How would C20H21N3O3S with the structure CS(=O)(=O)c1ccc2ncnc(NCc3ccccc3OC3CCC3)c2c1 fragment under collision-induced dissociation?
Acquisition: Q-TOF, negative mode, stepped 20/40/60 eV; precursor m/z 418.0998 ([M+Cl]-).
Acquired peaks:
382.124; 100 C20H20N3O3S-
310.069; 16
310.060; 3
248.091; 3
248.084; 5
247.076; 2
246.102; 4
231.079; 7
222.034; 34 C9H8N3O2S-
222.028; 4
220.016; 3
143.053; 2
Ion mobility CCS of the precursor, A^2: 197.2
